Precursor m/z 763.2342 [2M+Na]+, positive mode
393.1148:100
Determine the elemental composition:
C19H16F2N4O2
Which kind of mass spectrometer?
Bruker timsTOF Pro 2
Which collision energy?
40 eV
CCS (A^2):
280.6
